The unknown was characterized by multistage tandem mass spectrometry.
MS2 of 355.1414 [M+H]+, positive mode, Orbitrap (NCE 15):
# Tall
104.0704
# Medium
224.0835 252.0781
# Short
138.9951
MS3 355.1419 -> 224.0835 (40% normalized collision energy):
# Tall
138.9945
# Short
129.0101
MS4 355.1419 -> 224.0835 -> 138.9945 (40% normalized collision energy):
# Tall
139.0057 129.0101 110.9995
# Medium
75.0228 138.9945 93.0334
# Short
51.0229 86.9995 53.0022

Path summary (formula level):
C17H24ClN2O4+ -(C5H9NO3)-> C12H15ClNO+ -(C5H11N)-> C7H4ClO+
FORMULA	C17H23ClN2O4
SMILES	c1(Cl)ccc(C(=O)NC(CC(C)C)C(=O)NCCC(=O)OC)cc1
